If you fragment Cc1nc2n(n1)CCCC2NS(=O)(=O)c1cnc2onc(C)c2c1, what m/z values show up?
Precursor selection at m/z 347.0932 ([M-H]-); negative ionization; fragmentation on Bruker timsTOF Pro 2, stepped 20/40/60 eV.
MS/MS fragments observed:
W (≤ 5 %)	106.0306 / 149.0825 [C7H9N4-] / 212.0136 [C7H6N3O3S-]
M (5–30 %)	82.0418 [C3H4N3-] / 133.0415 [C7H5N2O-] / 181.9796 / 197.0032 [C7H5N2O3S-]
S (> 30 %)	118.0175 / 347.0939 [C14H15N6O3S-]
